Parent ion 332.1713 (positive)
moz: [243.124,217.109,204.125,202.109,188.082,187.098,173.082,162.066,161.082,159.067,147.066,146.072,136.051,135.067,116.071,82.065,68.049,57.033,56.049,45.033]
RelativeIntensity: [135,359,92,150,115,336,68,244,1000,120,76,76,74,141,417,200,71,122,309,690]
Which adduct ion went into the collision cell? [M+H]+. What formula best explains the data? C16H21N5O3. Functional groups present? amide; methoxy; pyridine; piperazine. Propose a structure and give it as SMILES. c1(-c2noc(CC)n2)ccc(N2CCN(C(=O)COC)CC2)nc1. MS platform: Orbitrap ID-X. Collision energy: 60% (normalized).
